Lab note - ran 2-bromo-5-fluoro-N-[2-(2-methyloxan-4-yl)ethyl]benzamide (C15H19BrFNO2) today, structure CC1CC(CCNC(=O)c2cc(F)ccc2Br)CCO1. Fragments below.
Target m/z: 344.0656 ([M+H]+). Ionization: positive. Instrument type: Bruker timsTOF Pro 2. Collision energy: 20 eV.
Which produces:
{"productMz": [109.102,200.935,217.962,229.963,344.064], "relInt": [100,49,28,12,16]}
